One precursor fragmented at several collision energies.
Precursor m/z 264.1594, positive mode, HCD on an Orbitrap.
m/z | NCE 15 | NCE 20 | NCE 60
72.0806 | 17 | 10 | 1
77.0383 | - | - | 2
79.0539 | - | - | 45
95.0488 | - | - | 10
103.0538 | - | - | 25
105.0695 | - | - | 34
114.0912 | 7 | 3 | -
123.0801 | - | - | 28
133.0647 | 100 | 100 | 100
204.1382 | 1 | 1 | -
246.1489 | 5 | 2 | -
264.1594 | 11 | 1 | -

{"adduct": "[M+H]+", "fragments": "133.0647 C9H9O+; 105.0695 C8H9+; 103.0538 C8H7+; 95.0488 C6H7O+; 79.0539 C6H7+; 72.0806 C4H10N+", "formula": "C15H21NO3", "smiles": "CC(C)N(CCC(=O)O)C(=O)c1ccc(CC)cc1"}
